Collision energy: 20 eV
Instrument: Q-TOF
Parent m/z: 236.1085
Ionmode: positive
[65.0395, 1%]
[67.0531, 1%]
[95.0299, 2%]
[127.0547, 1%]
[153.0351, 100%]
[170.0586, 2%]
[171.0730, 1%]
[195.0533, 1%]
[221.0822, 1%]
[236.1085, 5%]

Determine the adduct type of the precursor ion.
[M+H-H2O]+
What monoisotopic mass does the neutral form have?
253.1114
Formula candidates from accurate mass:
C6H16FN7OS (-1.3 ppm), C13H16FNO3 (+1.4 ppm), C11H13F2N5 (-8.4 ppm); 15 CHNOPSFCl formulas within 10 ppm
What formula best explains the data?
C13H16FNO3
Equivalents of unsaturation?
6
functional_groups:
amide; alcohol; methoxy; benzene ring; aryl fluoride
Structural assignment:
COc1ccc(C(=O)NC2CC(C)(O)C2)cc1F
